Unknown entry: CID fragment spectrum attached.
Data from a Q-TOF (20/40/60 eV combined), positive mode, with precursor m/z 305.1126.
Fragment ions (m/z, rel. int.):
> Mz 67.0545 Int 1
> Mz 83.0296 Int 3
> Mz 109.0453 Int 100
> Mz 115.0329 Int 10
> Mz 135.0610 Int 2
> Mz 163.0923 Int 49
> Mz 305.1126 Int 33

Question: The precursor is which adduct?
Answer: [M+H]+
Question: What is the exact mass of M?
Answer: 304.1046
Question: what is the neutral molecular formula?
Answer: C16H17FN2OS
Question: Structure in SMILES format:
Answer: Cc1csc(NC(=O)C2(c3ccccc3F)CCCC2)n1
